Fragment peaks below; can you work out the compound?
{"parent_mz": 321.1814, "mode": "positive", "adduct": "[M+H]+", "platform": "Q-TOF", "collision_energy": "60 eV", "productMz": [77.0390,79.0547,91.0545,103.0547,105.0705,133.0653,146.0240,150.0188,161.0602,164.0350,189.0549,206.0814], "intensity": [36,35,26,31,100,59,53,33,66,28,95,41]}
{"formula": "C17H24N2O4", "smiles": "CC1CCOCCN1C(=O)c1coc2c1C(=O)NCC(C)(C)C2", "name": "7,7-dimethyl-3-(5-methyl-1,4-oxazepane-4-carbonyl)-4H,5H,6H,7H,8H-furo[3,2-c]azepin-4-one"}
